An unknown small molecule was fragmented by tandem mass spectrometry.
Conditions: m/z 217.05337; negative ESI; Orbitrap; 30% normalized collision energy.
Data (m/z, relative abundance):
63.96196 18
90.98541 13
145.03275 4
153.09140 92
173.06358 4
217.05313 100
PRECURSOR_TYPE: [M-H]-
Elemental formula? C9H14O4S
What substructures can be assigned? carboxylic acid
Predicted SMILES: CC1(C(=O)O)CC2CCC(C1)S2(=O)=O
